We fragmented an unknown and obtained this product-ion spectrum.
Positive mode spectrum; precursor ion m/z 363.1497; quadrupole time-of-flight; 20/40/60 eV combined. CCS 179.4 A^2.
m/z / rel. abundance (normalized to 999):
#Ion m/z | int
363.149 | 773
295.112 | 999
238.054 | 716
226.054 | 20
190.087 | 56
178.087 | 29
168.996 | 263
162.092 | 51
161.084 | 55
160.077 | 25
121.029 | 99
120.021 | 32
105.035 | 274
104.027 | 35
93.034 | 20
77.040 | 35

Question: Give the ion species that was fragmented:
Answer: [M+H]+
Question: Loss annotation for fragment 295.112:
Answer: C3H4N2
Question: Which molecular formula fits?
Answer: C17H22N4O3S
Question: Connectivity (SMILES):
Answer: O=C(NCCCn1ccnc1)c1cccc(S(=O)(=O)N2CCCC2)c1
